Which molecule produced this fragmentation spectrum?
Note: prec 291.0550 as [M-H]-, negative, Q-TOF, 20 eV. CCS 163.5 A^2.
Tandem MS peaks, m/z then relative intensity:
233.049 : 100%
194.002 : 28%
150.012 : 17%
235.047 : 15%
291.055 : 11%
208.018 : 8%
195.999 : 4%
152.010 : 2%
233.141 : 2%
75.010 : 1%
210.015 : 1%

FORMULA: C14H13ClN2O3
SMILES: O=C(COC(=O)c1cc2cc(Cl)ccc2[nH]1)NC1CC1
NAME: (cyclopropylcarbamoyl)methyl 5-chloro-1H-indole-2-carboxylate
